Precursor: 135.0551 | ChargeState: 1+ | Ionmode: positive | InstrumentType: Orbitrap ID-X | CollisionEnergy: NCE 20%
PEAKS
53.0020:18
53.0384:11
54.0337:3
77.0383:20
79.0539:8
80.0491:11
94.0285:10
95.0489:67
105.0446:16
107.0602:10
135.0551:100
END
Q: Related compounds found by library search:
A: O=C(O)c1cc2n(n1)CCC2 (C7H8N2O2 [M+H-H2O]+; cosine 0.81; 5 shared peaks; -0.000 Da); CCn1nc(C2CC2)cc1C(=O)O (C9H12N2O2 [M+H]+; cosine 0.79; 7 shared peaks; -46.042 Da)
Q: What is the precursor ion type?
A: [M+H-H2O]+
Q: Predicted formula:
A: C7H8N2O2
Q: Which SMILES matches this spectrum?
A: O=C(O)c1cc(C2CC2)[nH]n1
